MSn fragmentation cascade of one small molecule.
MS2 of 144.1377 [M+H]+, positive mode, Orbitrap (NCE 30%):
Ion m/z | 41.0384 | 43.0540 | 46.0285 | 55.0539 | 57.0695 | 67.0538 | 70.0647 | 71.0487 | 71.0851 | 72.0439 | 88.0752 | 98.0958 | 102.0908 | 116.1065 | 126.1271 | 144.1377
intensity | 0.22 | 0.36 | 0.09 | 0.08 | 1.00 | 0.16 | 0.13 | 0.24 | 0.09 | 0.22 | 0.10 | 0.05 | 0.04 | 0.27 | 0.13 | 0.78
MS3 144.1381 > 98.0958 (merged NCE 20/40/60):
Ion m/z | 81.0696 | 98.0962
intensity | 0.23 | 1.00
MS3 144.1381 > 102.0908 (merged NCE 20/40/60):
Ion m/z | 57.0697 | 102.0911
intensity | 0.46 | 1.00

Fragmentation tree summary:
C8H18NO+ -(C2H6O)-> C6H12N+
C8H18NO+ -(C3H6)-> C5H12NO+
Question: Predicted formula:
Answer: C8H17NO
Question: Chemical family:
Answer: Organic acids and derivatives > Carboximidic acids and derivatives > Carboximidic acids
Question: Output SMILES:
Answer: CCCC(CCC)C(N)=O
Question: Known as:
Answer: Valpromide
